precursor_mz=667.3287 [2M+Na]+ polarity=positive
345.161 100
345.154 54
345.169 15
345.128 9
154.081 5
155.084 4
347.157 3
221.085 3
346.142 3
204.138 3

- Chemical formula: C17H23FN2O3
- Proposed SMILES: COCC1CN(C(=O)NCC2(c3ccccc3F)CC2)CCO1
- MS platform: Bruker timsTOF Pro 2
- Collision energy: 60 eV
- Collision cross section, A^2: 248.8
